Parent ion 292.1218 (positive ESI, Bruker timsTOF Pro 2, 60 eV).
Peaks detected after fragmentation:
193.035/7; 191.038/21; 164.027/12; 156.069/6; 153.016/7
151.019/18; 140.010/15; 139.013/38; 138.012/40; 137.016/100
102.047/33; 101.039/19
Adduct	[M+H]+
Fragments	191.038 C10H8ClN2+, 156.069 C10H8N2+
Formula	C15H18ClN3O
Smiles	CC(C)(C)C(=O)NCc1nc(-c2ccc(Cl)cc2)c[nH]1
